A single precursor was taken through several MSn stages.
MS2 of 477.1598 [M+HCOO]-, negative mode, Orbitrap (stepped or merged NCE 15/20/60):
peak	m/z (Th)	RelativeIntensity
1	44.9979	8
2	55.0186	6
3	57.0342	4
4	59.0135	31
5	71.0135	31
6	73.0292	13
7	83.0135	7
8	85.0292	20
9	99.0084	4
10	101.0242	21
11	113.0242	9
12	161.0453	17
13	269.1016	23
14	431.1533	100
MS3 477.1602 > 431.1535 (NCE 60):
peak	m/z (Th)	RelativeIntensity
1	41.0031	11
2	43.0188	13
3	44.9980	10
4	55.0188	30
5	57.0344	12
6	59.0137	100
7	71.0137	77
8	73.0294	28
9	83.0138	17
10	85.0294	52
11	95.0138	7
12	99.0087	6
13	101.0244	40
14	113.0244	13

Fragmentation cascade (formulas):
C20H29O13- -(CH2O2)-> C19H27O11-
{"formula": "C19H28O11", "smiles": "C1(OCc2ccccc2)OC(COC2OC(CO)C(O)C(O)C2O)C(O)C(O)C1O", "name": "Benzyl gentiobioside"}
